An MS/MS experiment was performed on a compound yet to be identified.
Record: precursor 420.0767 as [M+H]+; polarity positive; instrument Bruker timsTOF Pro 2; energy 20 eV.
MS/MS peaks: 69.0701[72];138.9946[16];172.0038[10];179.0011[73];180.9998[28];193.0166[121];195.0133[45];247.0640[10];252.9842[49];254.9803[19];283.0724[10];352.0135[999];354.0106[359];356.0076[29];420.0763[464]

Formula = C17H17ClF3N3O2S
Smiles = CC(C1CC1)N(CC(F)(F)F)C(=O)CSc1nnc(-c2ccccc2Cl)o1
Name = 2-{[5-(2-chlorophenyl)-1,3,4-oxadiazol-2-yl]sulfanyl}-N-(1-cyclopropylethyl)-N-(2,2,2-trifluoroethyl)acetamide
